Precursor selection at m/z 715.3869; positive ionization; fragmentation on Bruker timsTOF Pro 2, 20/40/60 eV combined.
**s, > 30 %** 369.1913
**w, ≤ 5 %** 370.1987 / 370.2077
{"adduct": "[2M+Na]+", "formula": "C18H26N4O3"}
